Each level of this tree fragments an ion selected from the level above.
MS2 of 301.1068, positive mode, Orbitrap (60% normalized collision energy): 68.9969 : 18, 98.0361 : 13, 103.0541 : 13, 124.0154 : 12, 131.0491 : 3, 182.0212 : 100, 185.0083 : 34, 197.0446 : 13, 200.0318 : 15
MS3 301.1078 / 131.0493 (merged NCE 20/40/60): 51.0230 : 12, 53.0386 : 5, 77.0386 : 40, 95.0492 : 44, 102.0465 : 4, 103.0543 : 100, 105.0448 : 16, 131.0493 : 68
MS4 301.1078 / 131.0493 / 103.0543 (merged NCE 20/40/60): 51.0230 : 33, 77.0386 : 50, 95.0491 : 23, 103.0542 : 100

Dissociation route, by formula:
C17H17O5+, minus C8H10O4 gives C9H7O+, minus CO gives C8H7+
Adduct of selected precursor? [M+H]+. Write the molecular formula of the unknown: C17H16O5. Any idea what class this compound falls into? Linear 1,3-diarylpropanoids / Cinnamylphenols. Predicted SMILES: COc1cc(O)c(O)c(OC)c1C(=O)C=Cc1ccccc1.
